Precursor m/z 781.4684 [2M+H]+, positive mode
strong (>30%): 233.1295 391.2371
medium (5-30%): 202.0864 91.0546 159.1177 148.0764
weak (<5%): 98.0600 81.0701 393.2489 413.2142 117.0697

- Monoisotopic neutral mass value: 390.2307
- What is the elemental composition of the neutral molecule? C25H30N2O2
- SMILES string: CN(C(=O)c1ccc(CN2CCCC2=O)cc1)C1CCCCC1c1ccccc1
- Which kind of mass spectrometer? Bruker timsTOF Pro 2
- Which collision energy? 60 eV
- Collision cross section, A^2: 282.7
